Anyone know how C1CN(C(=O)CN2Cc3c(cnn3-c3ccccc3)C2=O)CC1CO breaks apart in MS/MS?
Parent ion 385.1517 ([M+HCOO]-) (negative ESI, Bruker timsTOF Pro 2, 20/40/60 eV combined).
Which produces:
[141.045 0.05] C9H5N2-, [196.052 0.11] C11H6N3O-, [210.067 0.35] C12H8N3O-, [238.062 0.03] C13H8N3O2-, [339.147 1.00] C18H19N4O3-
CCS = 191.1
